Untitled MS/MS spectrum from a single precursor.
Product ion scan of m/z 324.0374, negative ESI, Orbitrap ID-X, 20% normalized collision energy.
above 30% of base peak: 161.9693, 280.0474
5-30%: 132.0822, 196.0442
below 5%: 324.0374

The [M-H]- assignment implies a neutral mass of 324.0374 + 1.0073 = 325.0447 Da.
Mass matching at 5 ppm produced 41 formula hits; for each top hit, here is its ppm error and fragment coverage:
C10H12FNO10 +0.5 ppm, 96%
C14H15NO4S2 +1.3 ppm, 100%
C9H16ClN5O2S2 +3.9 ppm, 100%
C8H16N5O3PS2 +4.5 ppm, 100%
Tie-break: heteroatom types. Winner C14H15NO4S2 (+1.3 ppm, RDBE 8); runner-up C9H16ClN5O2S2 needs more element kinds.
Fragment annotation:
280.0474 C13H14NO2S2-, loss of carbon dioxide (CO2)
196.0442 C9H10NO2S-, loss of C5H4O2S
161.9693 C4H4NO2S2-, loss of C10H10O2
132.0822 C9H10N-, loss of C5H4O4S2
We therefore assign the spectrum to O=C(O)Cc1ccc(CCNS(=O)(=O)c2ccsc2)cc1, a compound of formula C14H15NO4S2.
